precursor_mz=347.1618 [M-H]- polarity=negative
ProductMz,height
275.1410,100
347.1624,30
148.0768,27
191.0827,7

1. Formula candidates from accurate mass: C18H24N2O5 (+1.6 ppm), C16H29FN2OS2 (-4.2 ppm), C18H33ClS2 (-6.2 ppm); 56 CHNOPSFCl formulas within 10 ppm
2. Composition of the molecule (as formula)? C18H24N2O5
3. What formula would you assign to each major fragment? 275.1410 C15H19N2O3-; 191.0827 C10H11N2O2-; 148.0768 C9H10NO-
4. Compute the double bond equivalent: 8
5. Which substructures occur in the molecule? carboxylic acid; amide; benzene ring
6. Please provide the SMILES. C(CN(CC1CCCO1)C(=O)c1ccc(CNC(C)=O)cc1)C(=O)O
7. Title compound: 3-{1-[4-(acetamidomethyl)phenyl]-N-[(oxolan-2-yl)methyl]formamido}propanoic acid
8. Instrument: Bruker timsTOF Pro 2
9. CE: stepped 20/40/60 eV
10. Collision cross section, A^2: 184.3
